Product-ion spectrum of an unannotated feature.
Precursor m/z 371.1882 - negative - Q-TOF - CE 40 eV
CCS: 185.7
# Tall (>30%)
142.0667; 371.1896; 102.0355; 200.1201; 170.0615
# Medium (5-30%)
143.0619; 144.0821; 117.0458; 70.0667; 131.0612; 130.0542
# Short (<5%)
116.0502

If [M-H]- is correct, the neutral compound is 371.1882 + 1.0073 = 372.1955 Da.
Accurate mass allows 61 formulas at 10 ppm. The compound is C23H24N4O (+1.2 ppm, 14 rings plus double bonds).
Assigned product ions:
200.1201 C12H14N3-, loss of C11H9NO
170.0615 C11H8NO-, loss of C12H15N3
143.0619 C9H7N2-, loss of C14H16N2O
142.0667 C10H8N-, loss of C13H15N3O
102.0355 C7H4N-, loss of C16H19N3O
Parts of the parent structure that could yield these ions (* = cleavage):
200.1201 *N1CCCN(c2ccccc2C#N)CC1
170.0615 *C(=O)Cc1c[nH]c2c(C)cccc12
142.0667 *Cc1c[nH]c2c(C)cccc12
102.0355 *c1ccccc1C#N
Identified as c1ccc(N2CCCN(C(=O)Cc3c[nH]c4c(C)cccc34)CC2)c(C#N)c1 (molecular formula C23H24N4O).
